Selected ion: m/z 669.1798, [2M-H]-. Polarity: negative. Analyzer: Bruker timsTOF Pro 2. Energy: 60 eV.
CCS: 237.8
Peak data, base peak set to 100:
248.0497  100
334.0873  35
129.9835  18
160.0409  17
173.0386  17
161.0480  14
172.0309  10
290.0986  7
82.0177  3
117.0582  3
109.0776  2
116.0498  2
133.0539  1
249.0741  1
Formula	C15H17N3O4S
Groups	carboxylic acid, aniline nitrogen, sulfonamide, benzene ring, imidazole
Smiles	CC(C)n1cnc(S(=O)(=O)N2CCc3c(C(=O)O)cccc32)c1
